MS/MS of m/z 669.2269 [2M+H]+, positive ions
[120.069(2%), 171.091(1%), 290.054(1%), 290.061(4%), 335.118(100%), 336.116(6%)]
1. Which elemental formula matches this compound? C15H18N4O3S
2. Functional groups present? amide, sulfonamide, pyridine
3. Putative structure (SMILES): CN(C)C(=O)c1cc(S(=O)(=O)N2CCc3ccncc32)cn1C
4. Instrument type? Bruker timsTOF Pro 2
5. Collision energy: 40 eV
6. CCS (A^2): 240.4
